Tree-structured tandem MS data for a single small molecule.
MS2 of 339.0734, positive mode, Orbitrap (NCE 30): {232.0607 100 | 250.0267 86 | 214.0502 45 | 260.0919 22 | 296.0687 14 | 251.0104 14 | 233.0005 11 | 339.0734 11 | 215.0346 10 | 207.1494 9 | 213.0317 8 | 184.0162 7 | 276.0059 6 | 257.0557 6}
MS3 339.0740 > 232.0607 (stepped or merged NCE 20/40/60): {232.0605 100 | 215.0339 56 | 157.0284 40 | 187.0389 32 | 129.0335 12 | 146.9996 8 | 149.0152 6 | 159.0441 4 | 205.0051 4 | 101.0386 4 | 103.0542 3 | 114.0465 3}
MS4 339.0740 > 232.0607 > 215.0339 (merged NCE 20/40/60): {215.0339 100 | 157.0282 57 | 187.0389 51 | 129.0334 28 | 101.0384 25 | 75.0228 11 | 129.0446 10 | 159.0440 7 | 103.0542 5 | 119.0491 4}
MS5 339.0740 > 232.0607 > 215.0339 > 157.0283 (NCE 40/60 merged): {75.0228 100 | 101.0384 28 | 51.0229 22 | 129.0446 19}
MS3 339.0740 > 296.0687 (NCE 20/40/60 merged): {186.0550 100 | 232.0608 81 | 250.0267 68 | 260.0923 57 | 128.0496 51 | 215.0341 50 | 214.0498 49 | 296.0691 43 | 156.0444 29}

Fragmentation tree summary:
C15H16ClN2O5+ -(C3H6ClNO)-> C12H10NO4+ -(H3N)-> C12H7O4+ -(C2H2O2)-> C10H5O2+
C15H16ClN2O5+ -(CHNO)-> C14H15ClNO4+
- Anyone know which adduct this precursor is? [M+H]+
- Suggest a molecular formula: C15H15ClN2O5
- Predicted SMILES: CCOC(=O)C1=C(C)NC(=O)NC1c1cc2c(cc1Cl)OCO2
